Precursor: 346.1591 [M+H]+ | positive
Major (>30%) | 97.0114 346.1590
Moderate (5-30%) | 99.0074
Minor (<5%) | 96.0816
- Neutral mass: 345.1511
- what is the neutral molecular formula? C18H23N3O2S
- What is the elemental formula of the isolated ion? C18H24N3O2S+
- How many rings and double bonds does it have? 9
- Inferred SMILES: Cn1ccc(C(=O)NCC2CCCN(Cc3cccs3)C2)cc1=O
- Instrument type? Bruker timsTOF Pro 2
- CE: 20/40/60 eV combined
- Collision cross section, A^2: 182.3
